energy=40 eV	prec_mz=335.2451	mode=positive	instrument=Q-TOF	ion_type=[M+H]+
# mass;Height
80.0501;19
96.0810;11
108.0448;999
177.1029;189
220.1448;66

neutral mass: 334.2369
precursor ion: C18H31N4O2+
fragments: 220.1448 C12H18N3O+, 177.1029 C10H13N2O+, 108.0448 C6H6NO+
formula: C18H30N4O2
rdbe: 6
groups: amide, tertiary amine, piperidine
smiles: C1CC(NC(=O)c2cccn2C)CCN1CCC(=O)NC(C)(C)C
